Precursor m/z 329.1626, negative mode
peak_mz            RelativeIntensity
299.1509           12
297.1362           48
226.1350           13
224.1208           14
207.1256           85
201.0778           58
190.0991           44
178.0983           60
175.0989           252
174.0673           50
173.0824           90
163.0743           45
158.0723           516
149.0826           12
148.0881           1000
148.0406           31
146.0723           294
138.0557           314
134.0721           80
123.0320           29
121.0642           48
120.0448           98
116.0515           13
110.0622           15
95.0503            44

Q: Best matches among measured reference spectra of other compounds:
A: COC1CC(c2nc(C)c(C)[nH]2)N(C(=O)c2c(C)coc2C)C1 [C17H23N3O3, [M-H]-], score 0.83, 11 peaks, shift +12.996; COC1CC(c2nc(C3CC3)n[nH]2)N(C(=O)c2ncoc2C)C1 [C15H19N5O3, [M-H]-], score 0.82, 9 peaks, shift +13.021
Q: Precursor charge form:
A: [M-H]-
Q: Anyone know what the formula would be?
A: C17H22N4O3
Q: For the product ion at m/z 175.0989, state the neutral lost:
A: C8H10O3
Q: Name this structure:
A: 3-cyclopropyl-5-[(2S,4R)-1-(2-ethylfuran-3-carbonyl)-4-methoxypyrrolidin-2-yl]-1H-1,2,4-triazole
Q: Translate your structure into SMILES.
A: CCc1occc1C(=O)N1CC(OC)CC1c1nc(C2CC2)n[nH]1
Q: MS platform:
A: Bruker timsTOF Pro 2
Q: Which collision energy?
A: 40 eV
Q: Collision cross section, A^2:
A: 183.3
